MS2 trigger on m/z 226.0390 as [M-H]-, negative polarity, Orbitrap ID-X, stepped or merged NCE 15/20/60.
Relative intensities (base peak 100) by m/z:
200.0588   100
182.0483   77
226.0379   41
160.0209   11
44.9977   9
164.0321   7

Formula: C9H10ClN3O2
Smiles: n1c(N2CCCC2)ncc(Cl)c1C(=O)O
